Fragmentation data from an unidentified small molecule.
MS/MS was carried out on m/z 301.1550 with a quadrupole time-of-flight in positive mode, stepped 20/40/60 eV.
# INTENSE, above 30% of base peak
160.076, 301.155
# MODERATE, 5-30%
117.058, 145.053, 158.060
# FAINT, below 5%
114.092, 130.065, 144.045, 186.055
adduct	[M+H]+
neutral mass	300.1474
precursor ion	C17H21N2O3+
fragments	160.076 C10H10NO+, 158.060 C10H8NO+, 145.053 C9H7NO+, 130.065 C9H8N+, 117.058 C8H7N+
formula	C17H20N2O3
rdbe	9
groups	amide, methoxy, benzene ring, pyridine
smiles	COc1cnc2ccccc2c1C(=O)N1CCOCCC1C
